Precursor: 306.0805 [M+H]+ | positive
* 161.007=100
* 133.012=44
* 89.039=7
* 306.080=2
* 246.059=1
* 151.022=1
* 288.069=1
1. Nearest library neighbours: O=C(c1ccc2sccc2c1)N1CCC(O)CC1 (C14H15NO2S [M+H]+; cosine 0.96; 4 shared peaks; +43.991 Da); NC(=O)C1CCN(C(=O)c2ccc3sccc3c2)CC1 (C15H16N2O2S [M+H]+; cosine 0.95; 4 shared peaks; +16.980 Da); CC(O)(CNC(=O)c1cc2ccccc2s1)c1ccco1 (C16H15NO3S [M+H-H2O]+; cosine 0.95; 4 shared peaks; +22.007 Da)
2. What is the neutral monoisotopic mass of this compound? 305.0722
3. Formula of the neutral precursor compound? C15H15NO4S
4. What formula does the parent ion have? C15H16NO4S+
5. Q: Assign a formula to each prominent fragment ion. 161.007 C9H5OS+, 133.012 C8H5S+
6. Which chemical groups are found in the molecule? carboxylic acid; amide; benzene ring; morpholine; thiophene
7. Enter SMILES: O=C(O)CC1COCCN1C(=O)c1ccc2sccc2c1
8. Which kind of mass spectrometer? Bruker timsTOF Pro 2
9. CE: stepped 20/40/60 eV
